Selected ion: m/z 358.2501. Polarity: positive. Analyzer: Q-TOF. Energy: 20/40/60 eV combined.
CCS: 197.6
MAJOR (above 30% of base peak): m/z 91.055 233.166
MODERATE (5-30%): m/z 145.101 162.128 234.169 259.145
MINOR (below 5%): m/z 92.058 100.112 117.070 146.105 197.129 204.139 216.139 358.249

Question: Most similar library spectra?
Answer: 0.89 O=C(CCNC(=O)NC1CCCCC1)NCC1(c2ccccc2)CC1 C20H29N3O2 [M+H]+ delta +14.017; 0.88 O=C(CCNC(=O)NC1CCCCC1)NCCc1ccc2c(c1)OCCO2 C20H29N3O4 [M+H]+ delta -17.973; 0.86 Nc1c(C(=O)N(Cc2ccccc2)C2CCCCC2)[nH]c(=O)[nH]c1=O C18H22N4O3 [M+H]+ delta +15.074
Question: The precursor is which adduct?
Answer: [M+H]+
Question: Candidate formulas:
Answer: C18H32FN3O3 (+0.1 ppm), C16H34F3N3S (+0.8 ppm), C21H31N3O2 (+3.3 ppm), C11H29F2N9O2 (+4.5 ppm); 21 CHNOPSFCl formulas within 10 ppm
Question: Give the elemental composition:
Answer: C21H31N3O2
Question: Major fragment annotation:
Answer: 259.145 C15H19N2O2+; 233.166 C14H21N2O+; 216.139 C14H18NO+; 204.139 C13H18NO+; 162.128 C11H16N+; 145.101 C11H13+; 91.055 C7H7+
Question: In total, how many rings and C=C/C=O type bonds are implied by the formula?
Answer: 8
Question: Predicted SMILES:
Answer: c1ccccc1C1(CNC(=O)CCNC(=O)NC2CCCCC2)CCC1
